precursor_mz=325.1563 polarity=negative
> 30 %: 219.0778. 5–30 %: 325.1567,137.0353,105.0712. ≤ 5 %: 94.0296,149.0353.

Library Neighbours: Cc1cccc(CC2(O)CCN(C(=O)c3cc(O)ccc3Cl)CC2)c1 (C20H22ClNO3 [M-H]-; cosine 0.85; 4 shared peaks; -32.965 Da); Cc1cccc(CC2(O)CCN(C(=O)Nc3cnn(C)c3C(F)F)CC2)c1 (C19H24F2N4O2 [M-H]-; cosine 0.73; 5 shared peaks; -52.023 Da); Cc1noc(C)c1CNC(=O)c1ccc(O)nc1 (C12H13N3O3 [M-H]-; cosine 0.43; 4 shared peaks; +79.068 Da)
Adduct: [M-H]-
Neutral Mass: 326.1630
Formula: C19H22N2O3
Fragments: 219.0778 C11H11N2O3-; 137.0353 C6H5N2O2-; 105.0712 C8H9-; 94.0296 C5H4NO-
Groups: amide, alcohol, benzene ring, pyridine, piperidine
Smiles: Cc1cccc(CC2(O)CCN(C(=O)c3cc[nH]c(=O)c3)CC2)c1
Instrument: Bruker timsTOF Pro 2
Collision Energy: 20/40/60 eV combined
Ccs: 188.9
